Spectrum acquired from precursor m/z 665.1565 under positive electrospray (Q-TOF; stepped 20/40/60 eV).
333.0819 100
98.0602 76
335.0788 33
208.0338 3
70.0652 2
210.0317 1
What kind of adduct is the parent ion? [2M+H]+. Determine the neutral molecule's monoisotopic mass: 332.0739. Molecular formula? C14H15ClF2N2O3. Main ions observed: 98.0602 C5H8NO+. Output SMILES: O=C1CCCC(C(=O)Nc2ccc(Cl)cc2OCC(F)F)N1. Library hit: (2R)-N-[4-chloro-2-(2,2-difluoroethoxy)phenyl]-6-oxopiperidine-2-carboxamide.
